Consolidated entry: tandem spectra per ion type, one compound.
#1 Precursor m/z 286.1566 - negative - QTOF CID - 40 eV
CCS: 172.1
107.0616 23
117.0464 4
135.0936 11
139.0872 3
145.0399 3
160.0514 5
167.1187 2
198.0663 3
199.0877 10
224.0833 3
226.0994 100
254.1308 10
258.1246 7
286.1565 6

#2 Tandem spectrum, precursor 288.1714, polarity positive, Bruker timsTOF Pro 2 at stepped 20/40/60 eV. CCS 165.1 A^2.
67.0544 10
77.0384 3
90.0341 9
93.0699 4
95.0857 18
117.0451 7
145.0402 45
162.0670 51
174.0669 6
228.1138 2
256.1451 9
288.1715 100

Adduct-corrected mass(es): 287.1639 from 286.1566 as [M-H]-, 287.1641 from 288.1714 as [M+H]+.
Q: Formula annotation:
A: C16H21N3O2
Q: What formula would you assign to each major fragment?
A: from the [M-H]- precursor, 258.1246 C14H16N3O2-; 254.1308 C15H16N3O-; 226.0994 C13H12N3O-; 199.0877 C12H11N2O-; 160.0514 C8H6N3O-
Q: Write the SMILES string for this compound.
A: COCCC1(CNc2nc3ccccc3c(=O)[nH]2)CCC1
